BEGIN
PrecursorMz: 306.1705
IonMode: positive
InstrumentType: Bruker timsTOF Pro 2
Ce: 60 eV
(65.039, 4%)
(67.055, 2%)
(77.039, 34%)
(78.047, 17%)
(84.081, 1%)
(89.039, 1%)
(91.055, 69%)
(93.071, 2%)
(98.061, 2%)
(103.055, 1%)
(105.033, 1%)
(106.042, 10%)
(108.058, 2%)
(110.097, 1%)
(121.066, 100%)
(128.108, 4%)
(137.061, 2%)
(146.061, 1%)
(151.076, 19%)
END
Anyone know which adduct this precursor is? [M+H]+. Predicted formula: C17H23NO4. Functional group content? amide, methoxy, benzene ring, morpholine. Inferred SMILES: COc1ccc(CC(=O)N2CCOC3CCCC32)c(OC)c1.
